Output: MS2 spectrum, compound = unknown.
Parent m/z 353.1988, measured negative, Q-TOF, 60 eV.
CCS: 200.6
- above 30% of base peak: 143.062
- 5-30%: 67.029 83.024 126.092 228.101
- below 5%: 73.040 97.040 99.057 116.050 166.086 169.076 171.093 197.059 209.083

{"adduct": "[M-H]-", "precursor_ion": "C20H25N4O2-", "fragments": "228.101 C14H14NO2-; 169.076 C11H9N2-; 143.062 C9H7N2-; 126.092 C7H12NO-; 99.057 C4H7N2O-; 97.040 C4H5N2O-; 83.024 C3H3N2O-; 67.029 C3H3N2-", "formula": "C20H26N4O2", "rdbe": "10", "smiles": "CC(NC(=O)CNC(=O)C1CCCCC1)c1ccc(-n2ccnc2)cc1", "name": "2-(cyclohexylformamido)-N-{1-[4-(1H-imidazol-1-yl)phenyl]ethyl}acetamide"}
